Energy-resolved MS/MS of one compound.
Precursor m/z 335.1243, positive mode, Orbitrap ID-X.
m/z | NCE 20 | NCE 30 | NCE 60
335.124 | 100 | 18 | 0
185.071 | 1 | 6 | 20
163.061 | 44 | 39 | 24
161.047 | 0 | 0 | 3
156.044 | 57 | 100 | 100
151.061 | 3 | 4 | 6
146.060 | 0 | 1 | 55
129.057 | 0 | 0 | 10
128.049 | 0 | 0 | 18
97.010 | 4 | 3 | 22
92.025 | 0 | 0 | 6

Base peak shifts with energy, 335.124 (C17H15N6O2+) first, then 156.044 (C10H6NO+) at the top of the ramp.
Precursor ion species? [M+H]+
Fragment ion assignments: 185.071 C11H9N2O+, 163.061 C7H7N4O+, 156.044 C10H6NO+, 129.057 C9H7N+, 128.049 C9H6N+
What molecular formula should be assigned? C17H14N6O2
In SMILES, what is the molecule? COc1ccc2nnc(CNC(=O)c3ccc4ncccc4c3)n2n1
